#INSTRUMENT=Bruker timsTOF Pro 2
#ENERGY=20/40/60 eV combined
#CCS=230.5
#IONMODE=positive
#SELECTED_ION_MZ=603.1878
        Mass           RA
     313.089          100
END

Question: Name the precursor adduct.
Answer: [2M+Na]+
Question: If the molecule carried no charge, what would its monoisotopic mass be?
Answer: 290.0991
Question: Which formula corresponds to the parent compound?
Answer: C11H13F3N4O2
Question: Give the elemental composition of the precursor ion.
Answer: C22H26F6N8NaO4+
